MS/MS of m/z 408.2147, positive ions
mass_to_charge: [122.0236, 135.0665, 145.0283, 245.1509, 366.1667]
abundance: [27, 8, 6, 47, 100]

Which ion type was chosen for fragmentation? [M+H]+
Neutral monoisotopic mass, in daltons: 407.2070
Formula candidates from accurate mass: C21H25N7O2 (+1.1 ppm), C17H34Cl2F3N3 (-1.9 ppm), C20H35ClFNO2S (+3.2 ppm), C12H31ClFN7O5 (+3.7 ppm); 40 CHNOPSFCl formulas within 5 ppm
Formula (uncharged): C21H25N7O2
Assigned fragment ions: 366.1667 C18H20N7O2+; 245.1509 C12H17N6+; 145.0283 C9H5O2+; 135.0665 C6H7N4+; 122.0236 C6H4NO2+
Substructure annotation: amide, pyridine, pyrrolidine
SMILES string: c1(N2CC3CN(C(=O)c4ccc(OC(C)C)nc4)CC3C2)ccc2nnc(C)n2n1
MS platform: Orbitrap ID-X
Collision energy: NCE 45
